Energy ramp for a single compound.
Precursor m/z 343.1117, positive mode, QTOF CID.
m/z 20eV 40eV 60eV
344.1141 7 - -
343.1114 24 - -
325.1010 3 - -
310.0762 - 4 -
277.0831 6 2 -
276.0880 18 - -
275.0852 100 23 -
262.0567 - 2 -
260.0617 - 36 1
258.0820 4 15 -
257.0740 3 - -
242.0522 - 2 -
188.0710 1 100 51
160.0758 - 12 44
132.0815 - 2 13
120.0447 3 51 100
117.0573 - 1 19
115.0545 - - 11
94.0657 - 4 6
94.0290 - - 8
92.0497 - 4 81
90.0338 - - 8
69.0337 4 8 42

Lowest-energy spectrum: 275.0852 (C14H15N2O2S+) on top. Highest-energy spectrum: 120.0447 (C7H6NO+) on top.
Question: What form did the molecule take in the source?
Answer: [M+H]+
Question: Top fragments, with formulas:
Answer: 275.0852 C14H15N2O2S+, 260.0617 C13H12N2O2S+, 258.0820 C14H14N2OS+, 188.0710 C11H10NO2+, 160.0758 C10H10NO+, 132.0815 C9H10N+, 120.0447 C7H6NO+, 117.0573 C8H7N+
Question: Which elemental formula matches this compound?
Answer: C18H18N2O3S
Question: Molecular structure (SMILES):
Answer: CS(=O)c1ccc(NC(=O)c2cccc(NC(=O)C3CC3)c2)cc1
